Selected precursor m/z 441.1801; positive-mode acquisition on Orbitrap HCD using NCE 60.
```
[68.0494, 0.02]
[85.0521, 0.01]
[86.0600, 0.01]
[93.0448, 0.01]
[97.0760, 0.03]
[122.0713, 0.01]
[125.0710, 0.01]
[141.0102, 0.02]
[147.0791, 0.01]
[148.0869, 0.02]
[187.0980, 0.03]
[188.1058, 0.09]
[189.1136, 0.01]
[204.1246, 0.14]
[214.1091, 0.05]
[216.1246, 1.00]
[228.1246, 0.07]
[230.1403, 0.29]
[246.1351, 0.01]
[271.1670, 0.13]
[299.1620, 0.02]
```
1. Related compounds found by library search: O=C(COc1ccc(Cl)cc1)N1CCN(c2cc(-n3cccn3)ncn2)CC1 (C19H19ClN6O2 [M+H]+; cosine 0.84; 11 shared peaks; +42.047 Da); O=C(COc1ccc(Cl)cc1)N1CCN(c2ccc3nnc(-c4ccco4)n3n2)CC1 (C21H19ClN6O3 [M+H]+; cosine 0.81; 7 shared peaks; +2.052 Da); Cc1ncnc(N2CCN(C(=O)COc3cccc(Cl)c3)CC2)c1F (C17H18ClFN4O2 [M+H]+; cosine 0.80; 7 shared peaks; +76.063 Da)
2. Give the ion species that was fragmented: [M+H]+
3. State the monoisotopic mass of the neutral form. 440.1728
4. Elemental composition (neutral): C22H25ClN6O2
5. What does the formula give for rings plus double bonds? 13
6. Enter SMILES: Cc1cc(C)n(-c2cc(N3CCN(C(=O)COc4ccc(Cl)cc4)CC3)nc(C)n2)n1
